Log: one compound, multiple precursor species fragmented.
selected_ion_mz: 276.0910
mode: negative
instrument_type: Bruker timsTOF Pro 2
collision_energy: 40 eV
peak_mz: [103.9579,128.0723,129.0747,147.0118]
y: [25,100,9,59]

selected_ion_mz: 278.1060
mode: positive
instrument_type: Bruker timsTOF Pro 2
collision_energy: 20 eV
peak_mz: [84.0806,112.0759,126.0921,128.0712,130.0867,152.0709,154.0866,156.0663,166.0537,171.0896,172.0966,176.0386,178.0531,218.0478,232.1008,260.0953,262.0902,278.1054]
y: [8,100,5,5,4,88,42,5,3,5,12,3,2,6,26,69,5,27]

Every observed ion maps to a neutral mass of 277.0983 from 276.0910 as [M-H]-; 277.0987 from 278.1060 as [M+H]+.
Formula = C11H19NO5S
Fragments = from the [M-H]- precursor, 147.0118 C5H7O3S-; 128.0723 C6H10NO2-; 103.9579 C2O3S-
Smiles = O=S(=O)(CC(=O)N1CCCC(C(=O)O)C1)C(C)C
